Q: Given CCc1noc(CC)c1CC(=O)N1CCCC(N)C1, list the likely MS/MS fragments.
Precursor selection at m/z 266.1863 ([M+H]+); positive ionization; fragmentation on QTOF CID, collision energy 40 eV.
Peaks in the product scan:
[
- 65.0379   2.2 [C5H5+]
- 69.0696   2.8 [C5H9+]
- 79.0557   3.0
- 82.0646   9.7 [C5H8N+]
- 84.0809   100.0 [C5H10N+]
- 105.0574   2.7 [C7H7N+]
- 110.0603   25.2 [C6H8NO+]
- 110.0954   4.4 [C7H12N+]
- 138.0932   6.5 [C8H12NO+]
]
Collision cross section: 164.1
